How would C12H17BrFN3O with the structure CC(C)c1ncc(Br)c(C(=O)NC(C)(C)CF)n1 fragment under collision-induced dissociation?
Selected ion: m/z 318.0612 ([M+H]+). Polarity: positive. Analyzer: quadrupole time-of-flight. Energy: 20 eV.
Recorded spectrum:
large (over 30%) | 244.009 [C8H11BrN3O+], 318.062 [C12H18BrFN3O+]
medium (5 to 30%) | 198.987, 226.981 [C8H8BrN2O+]
